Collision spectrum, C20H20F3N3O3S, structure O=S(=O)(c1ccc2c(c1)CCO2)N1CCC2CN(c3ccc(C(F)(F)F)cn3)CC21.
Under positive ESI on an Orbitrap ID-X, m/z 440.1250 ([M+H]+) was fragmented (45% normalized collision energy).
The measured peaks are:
183.0112  1000 [C8H7O3S+]
147.0552  429
135.0440  360
256.1059  202 [C12H13F3N3+]
82.0649  198 [C5H8N+]
440.1256  161 [C20H21F3N3O3S+]
175.0479  83 [C7H6F3N2+]
95.0728  78 [C6H9N+]
137.0596  65
302.0740  57
214.0714  57
94.0650  45 [C6H8N+]
213.0634  33 [C10H8F3N2+]
83.0727  27 [C5H9N+]
134.0710  25
91.0540  23 [C7H7+]
